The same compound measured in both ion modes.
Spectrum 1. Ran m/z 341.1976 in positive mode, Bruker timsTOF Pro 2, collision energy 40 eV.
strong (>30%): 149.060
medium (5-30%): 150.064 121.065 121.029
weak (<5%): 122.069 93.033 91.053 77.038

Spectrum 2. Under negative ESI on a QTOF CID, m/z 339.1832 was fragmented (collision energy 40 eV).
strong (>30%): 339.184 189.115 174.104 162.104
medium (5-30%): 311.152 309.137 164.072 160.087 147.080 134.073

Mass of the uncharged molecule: 340.1903 from 341.1976 as [M+H]+; 340.1905 from 339.1832 as [M-H]-.
{"formula": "C19H24N4O2", "fragments": "from the [M-H]- precursor, 309.137 C17H17N4O2-; 189.115 C10H13N4-; 174.104 C10H12N3-; 164.072 C9H10NO2-; 162.104 C9H12N3-", "smiles": "CCOc1cccc(C(=O)N2CCC(c3n[nH]c(C4CC4)n3)CC2)c1"}
